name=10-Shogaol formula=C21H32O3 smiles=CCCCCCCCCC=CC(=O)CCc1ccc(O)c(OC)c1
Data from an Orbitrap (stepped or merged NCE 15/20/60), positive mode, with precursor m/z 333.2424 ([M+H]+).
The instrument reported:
over 30%	137.0597
5 to 30%	122.0358
up to 5%	94.0408
